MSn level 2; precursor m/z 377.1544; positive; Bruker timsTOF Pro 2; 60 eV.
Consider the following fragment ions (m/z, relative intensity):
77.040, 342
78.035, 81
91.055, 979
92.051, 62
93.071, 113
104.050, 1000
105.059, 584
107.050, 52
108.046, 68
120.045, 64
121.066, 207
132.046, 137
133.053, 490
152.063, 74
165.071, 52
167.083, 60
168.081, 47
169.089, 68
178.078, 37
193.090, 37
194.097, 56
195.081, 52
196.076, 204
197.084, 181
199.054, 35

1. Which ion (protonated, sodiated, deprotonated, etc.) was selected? [M+H]+
2. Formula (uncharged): C19H24N2O4S
3. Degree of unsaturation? 9
4. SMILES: Cc1cccc(OCC(=O)Nc2ccc(S(=O)(=O)N(C)C(C)C)cc2)c1
5. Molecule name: N-{4-[methyl(propan-2-yl)sulfamoyl]phenyl}-2-(3-methylphenoxy)acetamide
